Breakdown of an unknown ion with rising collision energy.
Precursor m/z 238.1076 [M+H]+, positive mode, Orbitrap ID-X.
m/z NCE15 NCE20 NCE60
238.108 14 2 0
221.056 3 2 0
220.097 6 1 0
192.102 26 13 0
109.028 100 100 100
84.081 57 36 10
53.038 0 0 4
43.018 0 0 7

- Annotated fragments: 192.102 C11H14NO2+; 109.028 C6H5O2+; 84.081 C5H10N+
- Which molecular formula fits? C12H15NO4
- Structure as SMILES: C(=O)(NC1(C(=O)O)CCCC1)c1ccoc1C
